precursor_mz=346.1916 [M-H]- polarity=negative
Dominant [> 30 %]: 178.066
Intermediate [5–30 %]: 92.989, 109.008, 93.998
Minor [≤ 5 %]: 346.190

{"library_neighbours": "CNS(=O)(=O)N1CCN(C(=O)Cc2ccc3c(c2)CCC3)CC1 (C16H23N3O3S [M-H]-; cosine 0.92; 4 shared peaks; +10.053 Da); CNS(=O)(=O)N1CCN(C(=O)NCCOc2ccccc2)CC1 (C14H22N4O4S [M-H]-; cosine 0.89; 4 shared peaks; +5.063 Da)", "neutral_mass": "347.1991", "candidate_formulas": "C14H29N5O3S (-0.7 ppm), C14H26F5N3O (-2.1 ppm), C15H30N3O4P (+4.3 ppm), C9H24F3N9O2 (-4.7 ppm), C20H30NO2P (-7.3 ppm); 25 CHNOPSFCl formulas within 10 ppm", "formula": "C14H29N5O3S", "smiles": "CNS(=O)(=O)N1CCN(C(=O)NCCN2CCC(C)CC2)CC1", "instrument": "Bruker timsTOF Pro 2", "collision_energy": "20/40/60 eV combined", "ccs": "185.7"}
